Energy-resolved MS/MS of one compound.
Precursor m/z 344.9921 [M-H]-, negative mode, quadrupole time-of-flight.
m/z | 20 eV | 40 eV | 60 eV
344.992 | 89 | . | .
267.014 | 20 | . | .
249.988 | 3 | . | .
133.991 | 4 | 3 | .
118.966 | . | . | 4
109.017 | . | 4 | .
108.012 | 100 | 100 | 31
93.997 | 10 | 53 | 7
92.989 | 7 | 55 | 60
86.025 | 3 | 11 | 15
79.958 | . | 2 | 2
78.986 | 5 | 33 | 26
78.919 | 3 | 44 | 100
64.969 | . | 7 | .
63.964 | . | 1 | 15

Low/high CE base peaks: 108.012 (C2H6NO2S-) / 78.919 (Br-).
Question: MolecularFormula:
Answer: C12H15BrN2O3S
Question: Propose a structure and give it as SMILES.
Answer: CNS(=O)(=O)CC(=O)N1CCc2c(Br)cccc2C1
